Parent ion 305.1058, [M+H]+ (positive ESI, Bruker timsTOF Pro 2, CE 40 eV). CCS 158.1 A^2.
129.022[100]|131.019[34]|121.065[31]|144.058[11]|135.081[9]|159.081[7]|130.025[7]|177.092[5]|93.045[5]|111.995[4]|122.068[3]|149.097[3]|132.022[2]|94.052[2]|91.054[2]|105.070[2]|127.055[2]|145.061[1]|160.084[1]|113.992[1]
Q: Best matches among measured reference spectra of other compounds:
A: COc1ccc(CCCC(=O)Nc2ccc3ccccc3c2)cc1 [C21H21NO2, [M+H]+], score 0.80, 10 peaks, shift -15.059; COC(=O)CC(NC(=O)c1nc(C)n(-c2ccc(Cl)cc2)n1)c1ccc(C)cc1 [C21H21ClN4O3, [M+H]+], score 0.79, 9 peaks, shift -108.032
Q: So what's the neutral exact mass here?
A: 304.0979
Q: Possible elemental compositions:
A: C16H17ClN2O2 (+2.2 ppm), C10H19ClF2N2O4 (-5.3 ppm), C13H21ClN2O2S (-8.9 ppm), C9H22ClN2O5P (+10.0 ppm); 54 CHNOPSFCl formulas within 10 ppm
Q: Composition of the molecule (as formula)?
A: C16H17ClN2O2
Q: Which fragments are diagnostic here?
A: 121.065 = methoxybenzyl, 91.054 = benzyl/tropylium
Q: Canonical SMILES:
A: COc1ccc(CCCC(=O)Nc2ncccc2Cl)cc1
